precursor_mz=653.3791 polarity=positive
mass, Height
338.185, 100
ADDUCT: [2M+Na]+
NEUTRAL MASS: 315.1947
FORMULA: C18H25N3O2
PRECURSOR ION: C36H50N6NaO4+
INSTRUMENT: Bruker timsTOF Pro 2
COLLISION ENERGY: 20/40/60 eV combined
CCS: 247.0
